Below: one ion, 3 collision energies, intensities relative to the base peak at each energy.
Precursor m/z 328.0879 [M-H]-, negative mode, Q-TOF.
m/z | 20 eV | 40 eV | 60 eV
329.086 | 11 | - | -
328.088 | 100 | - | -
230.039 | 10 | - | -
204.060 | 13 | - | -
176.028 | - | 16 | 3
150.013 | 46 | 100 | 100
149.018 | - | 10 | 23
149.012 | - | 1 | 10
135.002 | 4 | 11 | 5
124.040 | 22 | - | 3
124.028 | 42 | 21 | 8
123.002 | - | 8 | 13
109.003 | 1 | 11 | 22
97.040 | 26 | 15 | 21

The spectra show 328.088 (C15H14N5O2S-) as the strongest signal at low energy, with 150.013 (C6H4N3S-) taking its place at high energy.
Q: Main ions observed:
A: 230.039 C11H8N3OS-, 204.060 C10H10N3S-, 176.028 C8H6N3S-, 150.013 C6H4N3S-, 149.018 C7H5N2S-, 135.002 C6H3N2S-, 124.040 C6H6NO2-, 109.003 C4HN2O2-
Q: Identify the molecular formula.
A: C15H15N5O2S
Q: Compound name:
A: N-(3-methyl-1,2-oxazol-4-yl)-1-{thieno[2,3-d]pyrimidin-4-yl}pyrrolidine-2-carboxamide
Q: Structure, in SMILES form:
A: Cc1nocc1NC(=O)C1CCCN1c1ncnc2sccc12
